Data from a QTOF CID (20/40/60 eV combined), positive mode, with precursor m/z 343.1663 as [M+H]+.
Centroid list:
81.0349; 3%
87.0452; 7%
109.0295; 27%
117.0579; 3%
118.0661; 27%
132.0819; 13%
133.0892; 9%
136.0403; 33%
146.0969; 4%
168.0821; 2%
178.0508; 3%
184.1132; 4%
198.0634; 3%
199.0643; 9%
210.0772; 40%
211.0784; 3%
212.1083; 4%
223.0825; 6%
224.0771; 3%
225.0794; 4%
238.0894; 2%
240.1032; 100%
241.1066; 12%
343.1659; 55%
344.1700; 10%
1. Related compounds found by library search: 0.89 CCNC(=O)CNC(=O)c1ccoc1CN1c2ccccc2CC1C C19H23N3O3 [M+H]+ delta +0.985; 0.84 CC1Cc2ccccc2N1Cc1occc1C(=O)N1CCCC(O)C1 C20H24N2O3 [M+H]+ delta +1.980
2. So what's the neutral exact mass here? 342.1580
3. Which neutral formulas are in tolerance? C17H27O5P (-1.7 ppm), C19H22N2O4 (+3.1 ppm), C16H23F5O2 (-8.2 ppm); 55 CHNOPSFCl formulas within 10 ppm
4. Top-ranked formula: C19H22N2O4
5. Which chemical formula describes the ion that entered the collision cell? C19H23N2O4+
6. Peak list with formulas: 240.1032 C15H14NO2+, 210.0772 C10H12NO4+, 136.0403 C7H6NO2+
7. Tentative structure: COC(=O)CCNC(=O)c1ccoc1CN1c2ccccc2CC1C
